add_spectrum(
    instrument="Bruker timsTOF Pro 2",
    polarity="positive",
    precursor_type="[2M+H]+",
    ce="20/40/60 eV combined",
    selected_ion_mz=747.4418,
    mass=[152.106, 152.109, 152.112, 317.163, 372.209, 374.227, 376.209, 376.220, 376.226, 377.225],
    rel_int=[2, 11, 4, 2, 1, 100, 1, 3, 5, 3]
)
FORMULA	C21H31N3OS
GROUPS	amide; tertiary amine; piperidine; thiazole
SMILES	O=C(C1CCN(C2CC2)CC1)N1CCCC(c2nc3c(s2)CCCC3)C1
NAME	2-[1-(1-cyclopropylpiperidine-4-carbonyl)piperidin-3-yl]-4,5,6,7-tetrahydro-1,3-benzothiazole
